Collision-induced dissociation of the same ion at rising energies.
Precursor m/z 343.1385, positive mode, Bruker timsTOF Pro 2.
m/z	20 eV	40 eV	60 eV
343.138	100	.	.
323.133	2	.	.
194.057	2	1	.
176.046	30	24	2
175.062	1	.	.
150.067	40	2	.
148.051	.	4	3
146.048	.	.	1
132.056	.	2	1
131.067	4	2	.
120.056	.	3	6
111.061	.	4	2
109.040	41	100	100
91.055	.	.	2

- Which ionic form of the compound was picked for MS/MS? [M+H]+
- Neutral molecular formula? C15H17F3N4O2
- What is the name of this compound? N-(1-cyclopentyl-2,2,2-trifluoroethyl)-5-(1-methyl-1H-pyrazol-3-yl)-1,2-oxazole-3-carboxamide
- Enter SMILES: C1CCC(C(NC(=O)c2cc(-c3ccn(C)n3)on2)C(F)(F)F)C1
